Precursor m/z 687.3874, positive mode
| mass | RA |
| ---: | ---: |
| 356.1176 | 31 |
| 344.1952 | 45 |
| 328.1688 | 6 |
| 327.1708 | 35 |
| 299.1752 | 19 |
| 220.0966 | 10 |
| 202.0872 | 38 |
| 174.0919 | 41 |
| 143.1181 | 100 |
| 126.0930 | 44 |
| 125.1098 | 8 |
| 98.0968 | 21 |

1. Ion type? [2M+H]+
2. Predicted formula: C19H25N3O3
3. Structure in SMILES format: CC1CCC(C(N)=O)CN1C(=O)Cc1ccc(N2CCCC2=O)cc1
4. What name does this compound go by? 6-methyl-1-{2-[4-(2-oxopyrrolidin-1-yl)phenyl]acetyl}piperidine-3-carboxamide
5. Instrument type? Bruker timsTOF Pro 2
6. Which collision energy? 60 eV
7. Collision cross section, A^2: 257.6
